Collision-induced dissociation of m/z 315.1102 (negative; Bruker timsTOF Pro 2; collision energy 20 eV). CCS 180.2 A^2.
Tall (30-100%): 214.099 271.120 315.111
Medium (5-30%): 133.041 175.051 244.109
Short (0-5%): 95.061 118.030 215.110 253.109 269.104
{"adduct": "[M-H]-", "fragments": "271.120 C14H15N4O2-, 214.099 C12H12N3O-, 175.051 C9H7N2O2-", "formula": "C15H16N4O4", "rdbe": "10", "groups": "carboxylic acid; amide; benzene ring; pyrazole", "smiles": "c1(NC(=O)c2cc(C)nn2C)ccc(C(=O)NCC(=O)O)cc1"}
